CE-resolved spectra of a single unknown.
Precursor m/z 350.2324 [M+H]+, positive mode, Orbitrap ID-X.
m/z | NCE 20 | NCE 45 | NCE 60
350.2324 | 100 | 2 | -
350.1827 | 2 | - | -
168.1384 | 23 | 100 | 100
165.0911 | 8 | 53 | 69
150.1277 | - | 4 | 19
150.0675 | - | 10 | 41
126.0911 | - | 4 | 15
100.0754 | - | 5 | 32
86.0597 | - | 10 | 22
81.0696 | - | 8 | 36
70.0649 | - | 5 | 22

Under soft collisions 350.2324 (C20H32NO4+) leads; under hard collisions 168.1384 (C10H18NO+) leads.
Question: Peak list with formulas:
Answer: 168.1384 C10H18NO+, 165.0911 C10H13O2+, 150.1277 C10H16N+, 150.0675 C9H10O2+, 126.0911 C7H12NO+, 100.0754 C5H10NO+, 86.0597 C4H8NO+, 81.0696 C6H9+
Question: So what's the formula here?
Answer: C20H31NO4
Question: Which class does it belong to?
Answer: Benzenoids > Phenols > Tyrosols and derivatives
Question: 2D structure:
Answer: COc1ccc(CCOC2CCCCC2N2CCC(O)C2)cc1OC
Question: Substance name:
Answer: Vernakalant
